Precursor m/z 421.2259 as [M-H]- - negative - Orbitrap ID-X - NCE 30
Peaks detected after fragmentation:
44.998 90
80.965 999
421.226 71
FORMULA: C20H38O7S
FRAGMENTS: 80.965 HO3S-; 44.998 CHO2-
CLASS: Fatty Acyls / Fatty acid esters
GROUPS: ester; sulfonic acid
NAME: Docusate
SMILES: CCCCC(CC)COC(=O)CC(C(=O)OCC(CC)CCCC)S(=O)(=O)O
